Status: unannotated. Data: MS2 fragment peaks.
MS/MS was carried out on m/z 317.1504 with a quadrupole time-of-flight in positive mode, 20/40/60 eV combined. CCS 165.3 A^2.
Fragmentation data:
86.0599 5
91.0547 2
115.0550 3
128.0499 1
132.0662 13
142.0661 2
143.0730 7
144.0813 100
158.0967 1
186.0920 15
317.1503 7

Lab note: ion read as [M+H]+, so M = 317.1504 - 1.0073 = 316.1431 Da.
Tolerance 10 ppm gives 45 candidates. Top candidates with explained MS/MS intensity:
C18H16N6 -1.6 ppm, 91%
C17H20N2O4 +2.6 ppm, 100%
C8H25N6O3PS -4.8 ppm, 99%
C11H21N6O3P +5.8 ppm, 98%
C10H17FN8O3 +7.5 ppm, 98%
Final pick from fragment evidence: C17H20N2O4, at +2.6 ppm, RDBE 9.
So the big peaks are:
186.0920 C12H12NO+, loss of C5H9NO3
144.0813 C10H10N+, loss of C7H11NO4
143.0730 C10H9N+, loss of C7H12NO4
132.0662 C5H10NO3+, loss of C12H11NO
86.0599 C4H8NO+, loss of C13H13NO3
Fragment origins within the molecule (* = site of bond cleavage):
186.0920 *C(=O)CCc1c[nH]c2ccc(C)cc12
144.0813 *Cc1c[nH]c2ccc(C)cc12
143.0730 *Cc1c[nH]c2ccc(C)cc12
132.0662 *N1CCOC(C(=O)O)C1
Everything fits Cc1ccc2[nH]cc(CCC(=O)N3CCOC(C(=O)O)C3)c2c1, a C17H20N2O4 molecule.
